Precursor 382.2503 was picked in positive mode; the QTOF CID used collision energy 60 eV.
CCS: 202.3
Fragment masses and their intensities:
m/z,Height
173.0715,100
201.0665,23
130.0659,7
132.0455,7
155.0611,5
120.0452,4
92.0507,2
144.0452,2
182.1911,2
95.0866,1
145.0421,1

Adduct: [M+H]+
Candidate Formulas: C17H37Cl2N5 (+1.1 ppm), C23H31N3O2 (+3.7 ppm), C20H35N3O2S (-5.2 ppm), C18H29F2N7 (-5.8 ppm), C20H32F5N (-6.5 ppm); 34 CHNOPSFCl formulas within 10 ppm
Formula: C23H31N3O2
Fragments: 201.0665 C11H9N2O2+; 173.0715 C10H9N2O+; 155.0611 C10H7N2+
Groups: amide, benzene ring, pyrrolidine, pyrimidine
Smiles: O=C(CCc1nc2ccccc2c(=O)[nH]1)N1CCCC1CCC1CCCCC1
